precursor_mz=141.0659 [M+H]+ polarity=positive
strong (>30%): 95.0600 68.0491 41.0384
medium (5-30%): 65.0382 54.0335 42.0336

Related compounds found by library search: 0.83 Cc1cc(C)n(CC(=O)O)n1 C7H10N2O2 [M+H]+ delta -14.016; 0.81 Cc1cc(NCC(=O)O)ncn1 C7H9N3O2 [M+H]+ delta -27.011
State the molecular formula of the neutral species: C6H8N2O2
Exercise: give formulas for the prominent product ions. 95.0600 C5H7N2+
SMILES: Cc1cnn(CC(=O)O)c1
Which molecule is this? 2-(4-methyl-1H-pyrazol-1-yl)acetic acid
MS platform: Orbitrap ID-X
Collision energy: 60% (normalized)
